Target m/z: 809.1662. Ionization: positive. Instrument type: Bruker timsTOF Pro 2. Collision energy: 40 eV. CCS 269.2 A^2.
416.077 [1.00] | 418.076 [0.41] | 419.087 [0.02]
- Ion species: [2M+Na]+
- Deduce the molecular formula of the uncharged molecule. C21H16ClN3O3
- What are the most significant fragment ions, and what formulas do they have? 416.077 C21H16ClN3NaO3+
